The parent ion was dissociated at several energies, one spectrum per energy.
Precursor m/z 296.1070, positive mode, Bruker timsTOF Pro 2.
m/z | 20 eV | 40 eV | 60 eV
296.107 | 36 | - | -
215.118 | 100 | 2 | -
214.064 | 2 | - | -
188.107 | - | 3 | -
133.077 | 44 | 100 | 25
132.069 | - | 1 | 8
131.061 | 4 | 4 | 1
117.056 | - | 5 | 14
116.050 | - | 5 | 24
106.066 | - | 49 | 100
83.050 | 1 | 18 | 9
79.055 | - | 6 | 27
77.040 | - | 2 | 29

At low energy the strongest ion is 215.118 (C13H15N2O+), but at high energy 106.066 (C7H8N+) outgrows it.
{"adduct": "[M+H]+", "fragments": "215.118 C13H15N2O+; 133.077 C8H9N2+; 116.050 C8H6N+; 106.066 C7H8N+; 83.050 C5H7O+; 77.040 C6H5+", "formula": "C13H17N3O3S", "smiles": "CC1CC1C(=O)Nc1ccc2c(c1)N(S(N)(=O)=O)CC2"}
